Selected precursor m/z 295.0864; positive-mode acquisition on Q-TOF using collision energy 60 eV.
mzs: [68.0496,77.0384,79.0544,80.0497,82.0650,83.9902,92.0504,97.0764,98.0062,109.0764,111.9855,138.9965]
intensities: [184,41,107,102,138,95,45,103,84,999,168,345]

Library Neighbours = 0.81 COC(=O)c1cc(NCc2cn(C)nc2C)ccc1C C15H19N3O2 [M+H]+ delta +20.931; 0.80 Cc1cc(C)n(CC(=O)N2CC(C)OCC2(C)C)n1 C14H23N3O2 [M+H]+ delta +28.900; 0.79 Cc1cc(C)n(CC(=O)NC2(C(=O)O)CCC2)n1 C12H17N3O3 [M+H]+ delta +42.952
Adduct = [M+H]+
Neutral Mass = 294.0787
Candidate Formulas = C7H17F2N2O6P (-0.4 ppm), C12H14N4O3S (+1.6 ppm), C14H15ClF4 (-2.4 ppm), C15H10F4N2 (+3.8 ppm), C9H12F2N4O5 (+5.3 ppm); 50 CHNOPSFCl formulas within 10 ppm
Formula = C12H14N4O3S
Groups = carboxylic acid; amide; pyrazole; thiazole
Smiles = Cc1cc(C)n(CC(=O)NCc2nc(C(=O)O)cs2)n1
